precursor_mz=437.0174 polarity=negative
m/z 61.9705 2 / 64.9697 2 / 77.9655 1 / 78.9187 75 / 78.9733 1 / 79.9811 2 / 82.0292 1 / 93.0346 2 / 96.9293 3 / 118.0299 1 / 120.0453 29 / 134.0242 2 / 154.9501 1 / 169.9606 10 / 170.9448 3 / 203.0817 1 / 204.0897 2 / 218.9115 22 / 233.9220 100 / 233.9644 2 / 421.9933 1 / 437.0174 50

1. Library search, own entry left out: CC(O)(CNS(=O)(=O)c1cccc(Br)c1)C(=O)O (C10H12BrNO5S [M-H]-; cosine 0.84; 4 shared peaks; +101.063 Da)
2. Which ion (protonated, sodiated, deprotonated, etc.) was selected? [M-H]-
3. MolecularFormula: C18H19BrN2O4S
4. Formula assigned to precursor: C18H18BrN2O4S-
5. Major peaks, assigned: 233.9220 C6H5BrNO2S-; 218.9115 C6H4BrO2S-; 120.0453 C7H6NO-; 78.9187 Br-
6. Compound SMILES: COc1ccc(N2CC(CNS(=O)(=O)c3ccc(Br)cc3)CC2=O)cc1
7. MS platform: Orbitrap ID-X, MSn scans merged into one pseudo-MS2
8. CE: merged NCE 20/40/45/60
